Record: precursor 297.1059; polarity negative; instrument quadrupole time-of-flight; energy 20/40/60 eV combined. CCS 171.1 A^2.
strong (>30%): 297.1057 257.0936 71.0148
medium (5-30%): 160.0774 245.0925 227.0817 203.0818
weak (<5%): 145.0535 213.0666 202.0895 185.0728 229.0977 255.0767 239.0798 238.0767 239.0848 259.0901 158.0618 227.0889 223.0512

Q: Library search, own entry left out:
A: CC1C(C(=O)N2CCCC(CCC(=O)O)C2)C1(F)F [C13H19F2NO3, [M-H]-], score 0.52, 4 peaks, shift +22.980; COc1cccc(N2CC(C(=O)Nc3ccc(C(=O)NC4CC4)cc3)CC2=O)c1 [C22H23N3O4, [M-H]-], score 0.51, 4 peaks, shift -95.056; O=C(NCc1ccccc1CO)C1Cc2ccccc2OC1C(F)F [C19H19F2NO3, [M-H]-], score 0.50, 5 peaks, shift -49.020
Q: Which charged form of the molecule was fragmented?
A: [M-H]-
Q: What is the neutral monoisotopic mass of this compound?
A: 298.1129
Q: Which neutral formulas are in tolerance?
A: C14H16F2N2O3 (+0.9 ppm), C11H23ClN2O3S (+4.6 ppm), C12H16ClFN6 (+7.6 ppm), C16H23ClOS (-8.8 ppm); 38 CHNOPSFCl formulas within 10 ppm
Q: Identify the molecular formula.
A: C14H16F2N2O3
Q: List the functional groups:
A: amide; lactam; alcohol; benzene ring
Q: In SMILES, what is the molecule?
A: CN1C(=O)CCc2cc(C(=O)NCC(O)C(F)F)ccc21
Q: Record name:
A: N-(3,3-difluoro-2-hydroxypropyl)-1-methyl-2-oxo-1,2,3,4-tetrahydroquinoline-6-carboxamide
